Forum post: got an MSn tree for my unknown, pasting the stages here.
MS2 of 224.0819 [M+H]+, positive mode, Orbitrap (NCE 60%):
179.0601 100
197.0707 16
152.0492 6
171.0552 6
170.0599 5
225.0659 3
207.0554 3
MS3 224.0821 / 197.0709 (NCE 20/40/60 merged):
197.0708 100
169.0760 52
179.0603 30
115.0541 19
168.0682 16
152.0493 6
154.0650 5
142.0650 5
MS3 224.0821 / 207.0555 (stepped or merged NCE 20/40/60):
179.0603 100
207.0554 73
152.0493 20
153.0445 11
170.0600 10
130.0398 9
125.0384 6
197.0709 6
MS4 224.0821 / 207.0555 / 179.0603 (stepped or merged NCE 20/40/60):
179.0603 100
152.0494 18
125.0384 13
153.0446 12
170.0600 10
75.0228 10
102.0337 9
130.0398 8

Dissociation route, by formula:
C13H10N3O+, minus CHN gives C12H9N2O+
C13H10N3O+, minus H3N gives C13H7N2O+, minus CO gives C12H7N2+
1. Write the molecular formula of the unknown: C13H9N3O
2. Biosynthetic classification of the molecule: Alkaloids > Anthranilic acid alkaloids
3. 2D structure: NC(=O)c1cccc2nc3ccccc3nc12
4. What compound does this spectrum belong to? phenazine-1-carboxamide
5. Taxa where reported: Pseudomonas aeruginosa
